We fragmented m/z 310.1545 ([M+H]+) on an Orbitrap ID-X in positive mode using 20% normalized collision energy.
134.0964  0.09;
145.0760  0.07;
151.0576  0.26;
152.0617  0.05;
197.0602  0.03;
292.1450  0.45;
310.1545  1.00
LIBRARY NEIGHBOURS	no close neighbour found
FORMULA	C18H19N3O2
PRECURSOR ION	C18H20N3O2+
FRAGMENTS	292.1450 C18H18N3O+; 145.0760 C9H9N2+; 134.0964 C9H12N+
GROUPS	amide; alcohol; benzene ring; imidazole
SMILES	CCN(C(=O)Cn1c(CO)nc2ccccc21)c1ccccc1
